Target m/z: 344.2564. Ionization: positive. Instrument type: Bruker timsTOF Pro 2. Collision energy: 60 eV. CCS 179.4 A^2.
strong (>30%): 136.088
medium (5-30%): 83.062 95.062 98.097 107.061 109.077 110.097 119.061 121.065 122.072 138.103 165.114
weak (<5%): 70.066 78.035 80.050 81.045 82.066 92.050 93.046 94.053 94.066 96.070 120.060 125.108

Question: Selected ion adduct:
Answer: [M+H]+
Question: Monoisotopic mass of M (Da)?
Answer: 343.2484
Question: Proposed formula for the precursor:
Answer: C18H30N7+
Question: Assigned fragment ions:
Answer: 136.088 C7H10N3+; 122.072 C6H8N3+; 110.097 C7H12N+; 109.077 C6H9N2+; 107.061 C6H7N2+; 98.097 C6H12N+; 95.062 C5H7N2+; 83.062 C4H7N2+
Question: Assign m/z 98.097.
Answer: C6H12N+
Question: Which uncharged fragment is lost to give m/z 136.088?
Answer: C11H20N4
Question: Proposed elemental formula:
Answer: C18H29N7
Question: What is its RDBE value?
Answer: 8
Question: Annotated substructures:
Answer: secondary amine; tertiary amine; aniline nitrogen; piperidine; imidazole; pyrimidine
Question: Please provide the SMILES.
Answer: C(NCC1CCCN(C)C1c1cncn1C)c1cnc(N(C)C)nc1
